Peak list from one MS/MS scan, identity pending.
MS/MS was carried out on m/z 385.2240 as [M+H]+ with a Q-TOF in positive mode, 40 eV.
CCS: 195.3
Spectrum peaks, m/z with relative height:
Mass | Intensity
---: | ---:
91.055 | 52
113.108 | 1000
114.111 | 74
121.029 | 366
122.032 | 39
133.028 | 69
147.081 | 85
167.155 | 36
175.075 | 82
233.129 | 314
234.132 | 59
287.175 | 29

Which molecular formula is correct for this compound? C21H28N4O3. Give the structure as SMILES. CCc1noc(C(C)N2CCN(C(=O)c3ccccc3OCC3CC3)CC2)n1.
